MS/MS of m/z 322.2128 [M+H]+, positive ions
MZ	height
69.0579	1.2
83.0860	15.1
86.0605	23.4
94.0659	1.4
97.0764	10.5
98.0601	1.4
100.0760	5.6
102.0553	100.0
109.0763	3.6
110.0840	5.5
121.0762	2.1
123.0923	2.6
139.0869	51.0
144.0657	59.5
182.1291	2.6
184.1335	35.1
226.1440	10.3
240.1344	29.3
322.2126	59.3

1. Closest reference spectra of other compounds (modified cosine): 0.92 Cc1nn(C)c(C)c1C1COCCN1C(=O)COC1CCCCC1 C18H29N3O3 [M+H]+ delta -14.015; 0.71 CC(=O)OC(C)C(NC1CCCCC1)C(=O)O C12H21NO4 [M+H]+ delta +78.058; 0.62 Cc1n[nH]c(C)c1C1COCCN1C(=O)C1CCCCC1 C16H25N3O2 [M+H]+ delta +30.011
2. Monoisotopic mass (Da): 321.2052
3. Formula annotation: C17H27N3O3
4. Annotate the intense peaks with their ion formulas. 240.1344 C11H18N3O3+; 184.1335 C10H18NO2+; 144.0657 C6H10NO3+; 139.0869 C7H11N2O+; 102.0553 C4H8NO2+
5. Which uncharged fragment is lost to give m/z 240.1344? C6H10
6. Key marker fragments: 100.0760 = methylene-morpholinium
7. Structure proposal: Cc1n[nH]c(C)c1C1COCCN1C(=O)COC1CCCCC1
8. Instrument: Bruker timsTOF Pro 2
9. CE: 20/40/60 eV combined
10. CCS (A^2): 183.5
